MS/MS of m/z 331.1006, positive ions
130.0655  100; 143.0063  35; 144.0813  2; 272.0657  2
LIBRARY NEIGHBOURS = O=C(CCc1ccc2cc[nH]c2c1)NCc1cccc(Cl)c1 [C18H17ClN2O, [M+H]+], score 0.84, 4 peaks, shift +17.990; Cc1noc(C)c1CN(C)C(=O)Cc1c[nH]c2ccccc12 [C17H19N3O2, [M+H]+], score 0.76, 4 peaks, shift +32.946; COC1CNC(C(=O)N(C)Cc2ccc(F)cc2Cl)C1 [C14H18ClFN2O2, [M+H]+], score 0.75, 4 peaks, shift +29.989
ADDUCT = [M+H]+
CANDIDATE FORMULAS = C11H18N6O2S2 (+0.2 ppm), C9H12F2N10S (-0.6 ppm), C18H16ClFN2O (-0.6 ppm), C16H12F2N4O2 (+1.5 ppm); 38 CHNOPSFCl formulas within 5 ppm
FORMULA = C18H16ClFN2O
FRAGMENTS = 143.0063 C7H5ClF+, 130.0655 C9H8N+
RDBE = 11
SMILES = O=C(CCc1ccc2[nH]ccc2c1)NCc1ccc(F)c(Cl)c1
NAME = N-[(3-CHLORO-4-FLUOROPHENYL)METHYL]-3-(1H-INDOL-5-YL)PROPANAMIDE
INSTRUMENT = Orbitrap ID-X
COLLISION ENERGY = NCE 60%
